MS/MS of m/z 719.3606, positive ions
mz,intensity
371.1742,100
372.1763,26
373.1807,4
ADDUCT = [2M+Na]+
NEUTRAL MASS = 348.1849
FORMULA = C19H25FN2O3
INSTRUMENT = Bruker timsTOF Pro 2
COLLISION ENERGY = 20/40/60 eV combined
CCS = 257.3
